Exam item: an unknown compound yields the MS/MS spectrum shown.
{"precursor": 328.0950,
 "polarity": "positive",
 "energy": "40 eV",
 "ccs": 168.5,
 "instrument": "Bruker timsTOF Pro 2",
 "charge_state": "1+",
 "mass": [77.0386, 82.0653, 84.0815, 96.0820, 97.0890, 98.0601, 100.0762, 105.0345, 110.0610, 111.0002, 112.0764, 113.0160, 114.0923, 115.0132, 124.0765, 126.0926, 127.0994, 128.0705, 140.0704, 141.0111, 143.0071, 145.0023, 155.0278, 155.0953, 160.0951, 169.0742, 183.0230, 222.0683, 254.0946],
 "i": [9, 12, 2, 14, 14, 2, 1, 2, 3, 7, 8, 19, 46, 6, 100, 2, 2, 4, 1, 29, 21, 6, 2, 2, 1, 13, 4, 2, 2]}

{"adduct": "[M+H]+", "formula": "C15H18ClNO5", "smiles": "COCC1(C(=O)O)CCCN1C(=O)COc1ccccc1Cl"}
